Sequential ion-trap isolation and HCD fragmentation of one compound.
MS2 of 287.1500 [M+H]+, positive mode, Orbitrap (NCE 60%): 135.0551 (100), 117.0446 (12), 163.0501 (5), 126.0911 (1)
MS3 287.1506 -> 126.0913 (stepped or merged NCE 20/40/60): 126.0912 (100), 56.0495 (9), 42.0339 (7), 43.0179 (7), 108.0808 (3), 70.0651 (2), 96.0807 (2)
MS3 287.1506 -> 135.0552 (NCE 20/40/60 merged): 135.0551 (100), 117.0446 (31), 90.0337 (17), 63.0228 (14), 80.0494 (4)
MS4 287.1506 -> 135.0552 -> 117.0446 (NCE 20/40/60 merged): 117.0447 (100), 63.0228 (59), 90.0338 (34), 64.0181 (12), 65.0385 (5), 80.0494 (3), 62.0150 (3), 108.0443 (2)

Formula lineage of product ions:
C15H19N4O2+ -(C8H7N3O)-> C7H12NO+
C15H19N4O2+ -(C8H12N2O)-> C7H7N2O+ -(H2O)-> C7H5N2+
formula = C15H18N4O2
smiles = CN1CCOC2CN(C(=O)c3ccc4cc[nH]c4n3)CC21
